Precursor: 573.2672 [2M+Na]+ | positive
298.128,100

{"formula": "C13H17N5O2", "precursor_ion": "C26H34N10NaO4+", "fragments": "298.128 C13H17N5NaO2+", "instrument": "Bruker timsTOF Pro 2", "collision_energy": "stepped 20/40/60 eV", "ccs": "225.1"}
